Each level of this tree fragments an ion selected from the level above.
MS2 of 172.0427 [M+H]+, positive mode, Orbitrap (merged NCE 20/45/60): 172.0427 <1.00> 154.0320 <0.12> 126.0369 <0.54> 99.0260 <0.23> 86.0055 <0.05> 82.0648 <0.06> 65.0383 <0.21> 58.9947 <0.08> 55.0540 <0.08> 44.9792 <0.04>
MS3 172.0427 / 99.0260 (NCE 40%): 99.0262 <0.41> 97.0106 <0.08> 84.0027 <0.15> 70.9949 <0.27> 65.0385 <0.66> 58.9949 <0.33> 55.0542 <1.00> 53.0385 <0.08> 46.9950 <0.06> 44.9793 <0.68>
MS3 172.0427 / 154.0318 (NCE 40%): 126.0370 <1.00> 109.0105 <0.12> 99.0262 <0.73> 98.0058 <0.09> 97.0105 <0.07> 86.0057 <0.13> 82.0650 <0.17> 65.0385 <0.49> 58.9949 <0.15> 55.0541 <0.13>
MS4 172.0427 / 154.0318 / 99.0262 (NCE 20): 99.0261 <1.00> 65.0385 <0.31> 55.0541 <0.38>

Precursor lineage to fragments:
C7H10NO2S+, minus H2O gives C7H8NOS+, minus C2HNO gives C5H7S+
Q: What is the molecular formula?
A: C7H9NO2S
Q: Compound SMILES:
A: CC(C)c1scnc1C(=O)O
